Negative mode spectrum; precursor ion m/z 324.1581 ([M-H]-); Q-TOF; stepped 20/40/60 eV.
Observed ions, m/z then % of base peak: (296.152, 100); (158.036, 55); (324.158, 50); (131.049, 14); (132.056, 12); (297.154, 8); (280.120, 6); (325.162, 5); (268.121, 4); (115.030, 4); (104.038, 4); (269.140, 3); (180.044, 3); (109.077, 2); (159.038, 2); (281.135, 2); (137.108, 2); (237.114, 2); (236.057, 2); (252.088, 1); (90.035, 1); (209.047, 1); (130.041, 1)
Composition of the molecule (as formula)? C16H19N7O
Output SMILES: CCn1cc(C(=O)Nc2cccc(-n3cnnn3)c2)c(C(C)C)n1
Exam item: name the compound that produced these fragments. 1-ethyl-3-(propan-2-yl)-N-[3-(1H-1,2,3,4-tetrazol-1-yl)phenyl]-1H-pyrazole-4-carboxamide
